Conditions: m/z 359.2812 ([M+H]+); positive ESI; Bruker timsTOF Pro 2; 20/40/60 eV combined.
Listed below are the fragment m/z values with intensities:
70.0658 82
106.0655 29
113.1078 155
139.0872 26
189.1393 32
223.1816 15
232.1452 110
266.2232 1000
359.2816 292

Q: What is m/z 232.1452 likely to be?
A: C13H18N3O+
Q: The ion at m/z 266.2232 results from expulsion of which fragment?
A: C6H7N
Q: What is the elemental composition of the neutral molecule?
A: C21H34N4O
Q: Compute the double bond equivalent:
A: 7
Q: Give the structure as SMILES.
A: CC1CCCC(C)C1NC(=O)NC1CCN(CCc2ccncc2)CC1
